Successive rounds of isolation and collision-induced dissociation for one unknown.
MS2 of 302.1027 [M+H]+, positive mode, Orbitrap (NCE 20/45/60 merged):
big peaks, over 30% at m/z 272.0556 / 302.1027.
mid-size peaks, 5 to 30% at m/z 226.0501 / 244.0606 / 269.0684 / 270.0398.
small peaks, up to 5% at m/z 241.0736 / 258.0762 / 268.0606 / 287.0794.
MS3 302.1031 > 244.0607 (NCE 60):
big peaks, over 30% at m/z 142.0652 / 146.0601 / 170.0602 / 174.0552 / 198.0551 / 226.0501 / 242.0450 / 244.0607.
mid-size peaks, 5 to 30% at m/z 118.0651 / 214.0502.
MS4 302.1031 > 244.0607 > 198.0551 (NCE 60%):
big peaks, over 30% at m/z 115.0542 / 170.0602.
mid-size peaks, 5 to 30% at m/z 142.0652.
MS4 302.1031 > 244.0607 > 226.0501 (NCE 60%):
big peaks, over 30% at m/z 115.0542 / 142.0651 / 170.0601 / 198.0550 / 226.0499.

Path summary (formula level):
C16H16NO5+ -(C3H6O)-> C13H10NO4+ -(CH2O2)-> C12H8NO2+
C16H16NO5+ -(C3H6O)-> C13H10NO4+ -(H2O)-> C13H8NO3+
1. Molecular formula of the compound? C16H15NO5
2. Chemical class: Quinolines and derivatives / Benzoquinolines
3. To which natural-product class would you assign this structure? Alkaloids / Anthranilic acid alkaloids / Acridone alkaloids
4. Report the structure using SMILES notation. COc1cc2c(c(O)c1OC)c(=O)c1cccc(O)c1n2C
5. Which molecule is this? 1,5-dihydroxy-2,3-dimethoxy-10-methyl-9-acridone
6. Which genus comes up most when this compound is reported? Glycosmis
